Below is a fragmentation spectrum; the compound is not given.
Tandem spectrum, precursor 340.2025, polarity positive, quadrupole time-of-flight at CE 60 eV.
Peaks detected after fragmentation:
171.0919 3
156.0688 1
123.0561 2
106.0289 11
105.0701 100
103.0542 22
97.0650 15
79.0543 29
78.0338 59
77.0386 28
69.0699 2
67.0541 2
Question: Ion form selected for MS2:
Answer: [M+H]+
Question: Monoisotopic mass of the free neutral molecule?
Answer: 339.1947
Question: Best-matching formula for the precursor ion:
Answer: C20H26N3O2+
Question: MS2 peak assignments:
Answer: 105.0701 C8H9+; 79.0543 C6H7+; 78.0338 C5H4N+
Question: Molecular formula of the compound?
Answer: C20H25N3O2
Question: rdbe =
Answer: 10
Question: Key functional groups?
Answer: amide; secondary amine; benzene ring; pyridine
Question: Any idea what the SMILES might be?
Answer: CC(NC1(CNC(=O)c2ccccn2)CCOCC1)c1ccccc1
